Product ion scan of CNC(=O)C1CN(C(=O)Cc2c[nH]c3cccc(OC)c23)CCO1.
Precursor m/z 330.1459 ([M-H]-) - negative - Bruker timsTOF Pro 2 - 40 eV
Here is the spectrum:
mz,intensity,formula
86.024,4,C3H4NO2-
88.040,11,C3H6NO2-
115.042,6,C8H5N-
143.083,17,C6H11N2O2-
144.045,58,C9H6NO-
145.053,8,C9H7NO-
158.061,12,C10H8NO-
171.033,100,C10H5NO2-
186.056,3,C11H8NO2-
186.080,3,C11H10N2O-
213.066,4,C12H9N2O2-
315.123,4,C16H17N3O4-
